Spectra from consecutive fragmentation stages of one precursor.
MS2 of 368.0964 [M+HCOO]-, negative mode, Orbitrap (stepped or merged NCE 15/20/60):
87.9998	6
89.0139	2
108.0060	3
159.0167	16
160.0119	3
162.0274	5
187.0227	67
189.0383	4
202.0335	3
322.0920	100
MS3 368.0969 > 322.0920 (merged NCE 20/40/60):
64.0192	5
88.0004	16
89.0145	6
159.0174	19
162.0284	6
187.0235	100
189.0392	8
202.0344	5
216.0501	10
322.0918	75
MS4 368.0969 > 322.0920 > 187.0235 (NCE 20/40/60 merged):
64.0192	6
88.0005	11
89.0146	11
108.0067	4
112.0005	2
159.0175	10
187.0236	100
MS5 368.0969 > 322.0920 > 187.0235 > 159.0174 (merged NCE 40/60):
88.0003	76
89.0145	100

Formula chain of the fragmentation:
C15H13F3N5O3- -(CH2O2)-> C14H11F3N5O- -(C8H9NO)-> C6H2F3N4- -(N2)-> C6H2F3N2-
Question: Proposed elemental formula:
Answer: C14H12F3N5O
Question: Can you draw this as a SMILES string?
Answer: OC(CNc1ccc2nnc(C(F)(F)F)n2n1)c1ccccc1
